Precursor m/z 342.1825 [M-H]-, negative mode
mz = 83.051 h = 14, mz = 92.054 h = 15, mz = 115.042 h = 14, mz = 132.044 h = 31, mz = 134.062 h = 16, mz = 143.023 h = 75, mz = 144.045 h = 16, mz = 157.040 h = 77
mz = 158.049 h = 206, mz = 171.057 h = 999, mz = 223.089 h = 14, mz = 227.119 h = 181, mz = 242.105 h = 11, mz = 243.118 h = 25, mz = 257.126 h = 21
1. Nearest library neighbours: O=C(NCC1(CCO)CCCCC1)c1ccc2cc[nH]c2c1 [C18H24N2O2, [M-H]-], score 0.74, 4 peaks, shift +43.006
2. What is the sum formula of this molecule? C19H25N3O3
3. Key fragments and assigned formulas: 227.119 C14H15N2O-, 171.057 C10H7N2O-, 158.049 C9H6N2O-
4. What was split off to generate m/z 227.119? C5H9NO2
5. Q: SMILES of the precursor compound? C(O)(C(=O)NC1CC1)C1CCN(Cc2ccc(OC)c(C#N)c2)CC1
6. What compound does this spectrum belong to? 2-{1-[(3-cyano-4-methoxyphenyl)methyl]piperidin-4-yl}-N-cyclopropyl-2-hydroxyacetamide
7. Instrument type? Bruker timsTOF Pro 2
8. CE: 40 eV
9. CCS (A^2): 197.5
